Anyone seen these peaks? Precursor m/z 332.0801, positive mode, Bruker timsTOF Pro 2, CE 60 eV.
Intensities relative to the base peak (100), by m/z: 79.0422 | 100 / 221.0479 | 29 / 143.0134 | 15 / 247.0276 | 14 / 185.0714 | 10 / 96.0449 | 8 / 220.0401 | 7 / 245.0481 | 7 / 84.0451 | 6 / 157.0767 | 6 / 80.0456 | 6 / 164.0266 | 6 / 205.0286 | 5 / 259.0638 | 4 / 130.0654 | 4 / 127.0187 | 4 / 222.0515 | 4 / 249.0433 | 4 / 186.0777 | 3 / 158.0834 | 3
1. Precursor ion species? [M+H]+
2. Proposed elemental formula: C16H14ClN3O3
3. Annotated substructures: amide; lactam; benzene ring; pyridine; aryl chloride
4. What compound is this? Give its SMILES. O=C1CCC(C(=O)Nc2ccc(Oc3ccncc3)c(Cl)c2)N1
